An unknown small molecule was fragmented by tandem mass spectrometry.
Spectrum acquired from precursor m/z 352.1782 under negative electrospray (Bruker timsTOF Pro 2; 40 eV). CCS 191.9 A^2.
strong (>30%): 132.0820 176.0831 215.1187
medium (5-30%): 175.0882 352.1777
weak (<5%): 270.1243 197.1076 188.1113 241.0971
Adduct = [M-H]-
Formula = C19H23N5O2
Smiles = Cc1nc(C2CC2)ccc1C(=O)NC1CCC(=O)NC1c1ccnn1C
